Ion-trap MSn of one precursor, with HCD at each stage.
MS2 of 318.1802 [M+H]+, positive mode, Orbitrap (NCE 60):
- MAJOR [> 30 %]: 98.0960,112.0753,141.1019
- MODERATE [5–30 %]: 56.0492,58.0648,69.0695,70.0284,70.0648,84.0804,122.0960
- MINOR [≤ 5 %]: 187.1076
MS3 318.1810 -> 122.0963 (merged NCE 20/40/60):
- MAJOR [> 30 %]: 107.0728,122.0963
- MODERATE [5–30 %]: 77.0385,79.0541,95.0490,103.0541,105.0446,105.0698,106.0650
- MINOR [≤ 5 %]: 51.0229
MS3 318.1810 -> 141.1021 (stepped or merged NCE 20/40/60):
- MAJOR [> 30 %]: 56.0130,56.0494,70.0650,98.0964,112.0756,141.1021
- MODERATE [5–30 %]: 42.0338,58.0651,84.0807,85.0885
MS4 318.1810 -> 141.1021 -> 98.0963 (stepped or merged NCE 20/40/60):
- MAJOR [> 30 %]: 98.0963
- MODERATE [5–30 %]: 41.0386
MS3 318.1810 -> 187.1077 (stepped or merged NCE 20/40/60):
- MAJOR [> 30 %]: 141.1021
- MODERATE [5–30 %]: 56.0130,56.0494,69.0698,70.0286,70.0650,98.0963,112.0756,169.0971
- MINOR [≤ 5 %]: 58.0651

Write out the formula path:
C17H24N3O3+ -(C9H12N2O3)-> C8H12N+
C17H24N3O3+ -(C10H11NO2)-> C7H13N2O+ -(CHNO)-> C6H12N+
FORMULA: C17H23N3O3
SMILES: CCC1(CC)NC(=O)N(CC(=O)Nc2cc(C)cc(C)c2)C1=O
